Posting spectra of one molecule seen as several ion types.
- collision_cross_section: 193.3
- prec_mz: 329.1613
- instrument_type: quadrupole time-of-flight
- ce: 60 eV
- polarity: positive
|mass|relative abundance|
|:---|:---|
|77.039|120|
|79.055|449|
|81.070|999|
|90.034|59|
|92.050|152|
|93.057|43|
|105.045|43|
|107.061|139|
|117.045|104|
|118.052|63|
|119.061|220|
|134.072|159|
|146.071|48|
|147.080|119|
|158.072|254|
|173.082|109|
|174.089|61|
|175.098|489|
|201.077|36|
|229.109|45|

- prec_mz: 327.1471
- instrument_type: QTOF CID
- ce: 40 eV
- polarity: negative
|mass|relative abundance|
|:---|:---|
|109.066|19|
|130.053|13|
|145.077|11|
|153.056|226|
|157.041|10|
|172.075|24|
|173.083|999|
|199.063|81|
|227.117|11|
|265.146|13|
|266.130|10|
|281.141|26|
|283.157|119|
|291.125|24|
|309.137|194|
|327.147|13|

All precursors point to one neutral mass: 328.1540 from 329.1613 as [M+H]+, 328.1544 from 327.1471 as [M-H]-.
FORMULA: C17H20N4O3
FRAGMENTS: from the [M-H]- precursor, 309.137 C17H17N4O2-, 283.157 C16H19N4O-, 199.063 C10H7N4O-, 173.083 C9H9N4-, 153.056 C8H9O3-
SMILES: Cc1nc(-c2cccc(NC(=O)C3CCC(C(=O)O)CC3)c2)n[nH]1
